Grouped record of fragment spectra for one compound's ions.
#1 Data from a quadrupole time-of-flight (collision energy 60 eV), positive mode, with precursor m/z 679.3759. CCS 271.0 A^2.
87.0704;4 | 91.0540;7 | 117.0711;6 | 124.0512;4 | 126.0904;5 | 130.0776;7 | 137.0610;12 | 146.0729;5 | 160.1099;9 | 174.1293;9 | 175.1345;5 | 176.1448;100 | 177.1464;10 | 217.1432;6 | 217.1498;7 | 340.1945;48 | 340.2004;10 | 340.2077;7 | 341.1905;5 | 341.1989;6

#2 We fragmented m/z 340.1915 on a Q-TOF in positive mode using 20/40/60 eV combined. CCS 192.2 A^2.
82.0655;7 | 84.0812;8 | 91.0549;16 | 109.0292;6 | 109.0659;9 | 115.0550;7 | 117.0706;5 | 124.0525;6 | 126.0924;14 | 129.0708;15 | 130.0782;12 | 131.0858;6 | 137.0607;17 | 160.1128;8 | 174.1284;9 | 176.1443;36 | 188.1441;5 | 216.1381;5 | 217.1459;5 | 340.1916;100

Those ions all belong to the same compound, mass 339.1843 from 679.3759 as [2M+H]+; 339.1842 from 340.1915 as [M+H]+.
Q: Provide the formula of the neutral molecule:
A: C21H25NO3
Q: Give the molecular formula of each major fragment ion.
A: from the [2M+H]+ precursor, 340.1945 C21H26NO3+, 176.1448 C12H18N+, 174.1293 C12H16N+, 137.0610 C8H9O2+, 130.0776 C10H10+
Q: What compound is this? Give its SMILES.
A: COc1ccc(OCC(=O)N2CCC(Cc3ccccc3)CC2)cc1
